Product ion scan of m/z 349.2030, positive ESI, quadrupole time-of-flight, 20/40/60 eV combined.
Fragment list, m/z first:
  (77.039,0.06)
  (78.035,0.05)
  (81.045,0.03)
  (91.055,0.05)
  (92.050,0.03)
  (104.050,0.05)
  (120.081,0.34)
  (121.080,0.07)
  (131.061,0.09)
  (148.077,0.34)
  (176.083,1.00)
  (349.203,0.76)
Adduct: [M+H]+
Precursor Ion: C21H25N4O+
Fragments: 176.083 C9H10N3O+, 131.061 C8H7N2+, 104.050 C7H6N+, 91.055 C7H7+, 77.039 C6H5+
Formula: C21H24N4O
Name: 1'-[6-(pyrrolidin-1-yl)pyridazine-3-carbonyl]-1',2'-dihydrospiro[cyclopentane-1,3'-indole]
Smiles: O=C(c1ccc(N2CCCC2)nn1)N1CC2(CCCC2)c2ccccc21
